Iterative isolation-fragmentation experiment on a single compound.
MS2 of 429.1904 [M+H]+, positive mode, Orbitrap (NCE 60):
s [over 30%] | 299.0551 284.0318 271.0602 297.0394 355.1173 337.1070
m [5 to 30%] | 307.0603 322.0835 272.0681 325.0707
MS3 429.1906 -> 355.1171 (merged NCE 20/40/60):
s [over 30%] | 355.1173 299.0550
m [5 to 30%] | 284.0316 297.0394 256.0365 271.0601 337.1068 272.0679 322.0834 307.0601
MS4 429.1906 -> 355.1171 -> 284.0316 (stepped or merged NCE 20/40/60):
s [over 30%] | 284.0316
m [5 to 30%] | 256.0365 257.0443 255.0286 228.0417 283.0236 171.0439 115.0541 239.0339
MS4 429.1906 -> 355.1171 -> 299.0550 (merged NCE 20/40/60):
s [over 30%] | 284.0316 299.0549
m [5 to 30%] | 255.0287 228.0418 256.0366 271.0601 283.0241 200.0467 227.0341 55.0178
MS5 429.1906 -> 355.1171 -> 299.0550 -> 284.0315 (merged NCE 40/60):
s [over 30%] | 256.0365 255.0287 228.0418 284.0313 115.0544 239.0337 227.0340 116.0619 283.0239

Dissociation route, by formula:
C24H29O7+ -(C4H10O)-> C20H19O6+ -(C5H11)-> C15H8O6+
C24H29O7+ -(C4H10O)-> C20H19O6+ -(C4H8)-> C16H11O6+ -(CH3)-> C15H8O6+
Molecular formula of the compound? C24H28O7
What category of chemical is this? Organoheterocyclic compounds / Benzopyrans
From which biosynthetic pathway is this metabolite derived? Shikimates and Phenylpropanoids / Xanthones
Record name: Cratoxylone
2D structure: CC(C)(O)CCc1c(O)cc2oc3cc(O)c(OC)c(CC=C(C)C)c3c(=O)c2c1O
